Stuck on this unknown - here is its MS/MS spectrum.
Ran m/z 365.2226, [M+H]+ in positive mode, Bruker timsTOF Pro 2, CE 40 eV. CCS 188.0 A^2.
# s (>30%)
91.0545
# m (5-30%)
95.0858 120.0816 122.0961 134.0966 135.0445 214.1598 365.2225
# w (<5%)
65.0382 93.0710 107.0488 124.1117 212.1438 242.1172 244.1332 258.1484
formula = C23H28N2O2
smiles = O=C(O)c1ccc(CNC2CCCC3CN(Cc4ccccc4)CC32)cc1
